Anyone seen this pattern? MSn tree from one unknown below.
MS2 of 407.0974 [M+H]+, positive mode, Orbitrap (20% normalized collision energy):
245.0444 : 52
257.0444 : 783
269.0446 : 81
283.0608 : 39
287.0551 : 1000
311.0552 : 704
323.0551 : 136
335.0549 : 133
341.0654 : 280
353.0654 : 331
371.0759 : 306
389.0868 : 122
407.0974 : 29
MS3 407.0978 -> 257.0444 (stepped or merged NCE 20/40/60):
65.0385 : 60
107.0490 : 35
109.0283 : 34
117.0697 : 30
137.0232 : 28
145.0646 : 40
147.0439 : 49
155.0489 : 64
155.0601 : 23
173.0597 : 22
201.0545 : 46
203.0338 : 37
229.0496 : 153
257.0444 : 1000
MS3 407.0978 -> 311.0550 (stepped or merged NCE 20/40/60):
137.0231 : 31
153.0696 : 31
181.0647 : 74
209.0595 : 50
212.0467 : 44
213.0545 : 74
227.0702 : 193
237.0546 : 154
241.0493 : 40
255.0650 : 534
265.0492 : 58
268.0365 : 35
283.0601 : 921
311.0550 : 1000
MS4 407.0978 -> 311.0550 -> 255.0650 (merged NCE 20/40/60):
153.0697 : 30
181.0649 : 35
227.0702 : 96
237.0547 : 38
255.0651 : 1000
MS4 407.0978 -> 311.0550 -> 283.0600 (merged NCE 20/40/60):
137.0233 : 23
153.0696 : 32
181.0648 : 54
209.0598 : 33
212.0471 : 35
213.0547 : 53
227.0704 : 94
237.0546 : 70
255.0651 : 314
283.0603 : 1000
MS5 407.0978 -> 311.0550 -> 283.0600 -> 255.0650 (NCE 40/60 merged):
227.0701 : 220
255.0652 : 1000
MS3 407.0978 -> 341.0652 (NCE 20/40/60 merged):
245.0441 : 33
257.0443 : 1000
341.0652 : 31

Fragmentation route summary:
C19H19O10+ -(C5H10O5)-> C14H9O5+
C19H19O10+ -(C2H8O4)-> C17H11O6+ -(C2O2)-> C15H11O4+
C19H19O10+ -(C2H8O4)-> C17H11O6+ -(CO)-> C16H11O5+ -(CO)-> C15H11O4+
C19H19O10+ -(CH6O3)-> C18H13O7+
{"formula": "C19H18O10", "class": "Benzopyrans", "np_class": "Shikimates and Phenylpropanoids / Xanthones / Plant xanthones", "name": "Neolancerin", "smiles": "O=c1c2cc(O)ccc2oc2cc(O)c(C3OC(CO)C(O)C(O)C3O)c(O)c12"}
